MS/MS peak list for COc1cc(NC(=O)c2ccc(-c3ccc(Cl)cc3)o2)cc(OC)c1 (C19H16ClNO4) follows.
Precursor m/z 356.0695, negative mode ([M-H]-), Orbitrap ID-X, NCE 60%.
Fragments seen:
41.0029|100 41.9982|4 65.0028|7 135.0004|28 177.0104|6
